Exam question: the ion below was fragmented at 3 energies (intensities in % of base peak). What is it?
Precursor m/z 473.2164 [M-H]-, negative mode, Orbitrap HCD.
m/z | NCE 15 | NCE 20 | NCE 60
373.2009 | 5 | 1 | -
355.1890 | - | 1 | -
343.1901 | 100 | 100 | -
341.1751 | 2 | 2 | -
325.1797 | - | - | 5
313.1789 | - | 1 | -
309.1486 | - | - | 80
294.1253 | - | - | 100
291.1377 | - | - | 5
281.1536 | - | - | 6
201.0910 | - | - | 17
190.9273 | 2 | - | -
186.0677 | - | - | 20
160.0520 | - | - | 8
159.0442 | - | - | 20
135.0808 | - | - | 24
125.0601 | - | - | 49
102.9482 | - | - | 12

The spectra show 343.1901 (C21H27O4-) as the strongest signal at low energy, with 294.1253 (C19H18O3-) taking its place at high energy.
Assign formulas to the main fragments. 343.1901 C21H27O4-, 309.1486 C20H21O3-, 294.1253 C19H18O3-, 201.0910 C13H13O2-, 186.0677 C12H10O2-, 159.0442 C10H7O2-, 135.0808 C9H11O-, 125.0601 C7H9O2-. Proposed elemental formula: C26H34O8. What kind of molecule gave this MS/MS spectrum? Steroids and steroid derivatives / Pregnane steroids. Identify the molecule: Methylprednisolone hemisuccinate. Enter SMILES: C12CCC(O)(C(=O)COC(=O)CCC(=O)O)C1(C)CC(O)C1C2CC(C)C2=CC(=O)C=CC21C.
